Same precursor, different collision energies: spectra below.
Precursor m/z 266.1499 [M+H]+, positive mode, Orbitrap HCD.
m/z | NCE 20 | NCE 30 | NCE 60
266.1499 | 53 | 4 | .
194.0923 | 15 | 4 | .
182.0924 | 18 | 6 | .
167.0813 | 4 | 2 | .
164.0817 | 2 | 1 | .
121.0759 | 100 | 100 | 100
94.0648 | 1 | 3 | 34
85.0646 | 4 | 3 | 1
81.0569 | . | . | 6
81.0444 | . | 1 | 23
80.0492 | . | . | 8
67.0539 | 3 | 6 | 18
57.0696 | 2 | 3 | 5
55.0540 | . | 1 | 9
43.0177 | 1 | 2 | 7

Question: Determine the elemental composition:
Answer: C13H19N3O3
Question: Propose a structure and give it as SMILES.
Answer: O=C(NOC1CCOCC1)C1CCCc2ccnn21
